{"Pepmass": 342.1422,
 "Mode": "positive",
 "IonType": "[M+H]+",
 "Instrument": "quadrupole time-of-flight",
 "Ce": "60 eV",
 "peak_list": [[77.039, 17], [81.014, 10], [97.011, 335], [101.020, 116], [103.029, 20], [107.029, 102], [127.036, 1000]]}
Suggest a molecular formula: C19H17F2N3O
Anyone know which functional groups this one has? amide, nitrile, benzene ring, pyridine, aryl fluoride
Propose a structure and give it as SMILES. C1CCC(N(Cc2cc(F)ccc2F)C(=O)c2ccc(C#N)cn2)C1
